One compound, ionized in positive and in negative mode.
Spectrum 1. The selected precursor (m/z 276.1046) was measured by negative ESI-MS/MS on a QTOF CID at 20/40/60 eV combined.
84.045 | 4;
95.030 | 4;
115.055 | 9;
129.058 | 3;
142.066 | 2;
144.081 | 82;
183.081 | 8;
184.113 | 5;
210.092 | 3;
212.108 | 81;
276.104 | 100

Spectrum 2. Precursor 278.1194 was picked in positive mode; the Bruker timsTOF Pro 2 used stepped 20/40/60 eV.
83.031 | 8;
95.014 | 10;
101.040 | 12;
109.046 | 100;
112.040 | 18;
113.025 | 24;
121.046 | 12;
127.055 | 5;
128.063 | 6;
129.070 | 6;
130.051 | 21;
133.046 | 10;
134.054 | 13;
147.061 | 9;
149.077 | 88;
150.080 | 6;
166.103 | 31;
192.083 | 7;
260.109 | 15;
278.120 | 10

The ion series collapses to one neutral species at 277.1119 from 276.1046 as [M-H]-; 277.1121 from 278.1194 as [M+H]+.
FORMULA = C15H16FNO3
FRAGMENTS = from the [M-H]- precursor, 212.108 C14H14NO-; 184.113 C13H14N-; 144.081 C10H10N-; 115.055 C9H7-; 95.030 C6H4F-
SMILES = c1cccc(F)c1C1(CNC(=O)C2(C(=O)O)CC2)CC1
